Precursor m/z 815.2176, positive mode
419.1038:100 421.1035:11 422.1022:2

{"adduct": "[2M+Na]+", "formula": "C21H20N2O4S", "fragments": "419.1038 C21H20N2NaO4S+", "instrument": "Bruker timsTOF Pro 2", "collision_energy": "20/40/60 eV combined", "ccs": "284.9"}
